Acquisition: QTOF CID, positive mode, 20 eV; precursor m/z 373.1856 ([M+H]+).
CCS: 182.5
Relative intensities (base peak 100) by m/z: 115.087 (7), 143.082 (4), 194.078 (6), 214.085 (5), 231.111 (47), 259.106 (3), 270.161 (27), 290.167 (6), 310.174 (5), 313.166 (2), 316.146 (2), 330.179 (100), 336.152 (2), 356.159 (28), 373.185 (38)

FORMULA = C17H23F3N4O2
SMILES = CCCC(NC(N)=O)C(=O)NC1CCN(c2ccccc2C(F)(F)F)C1
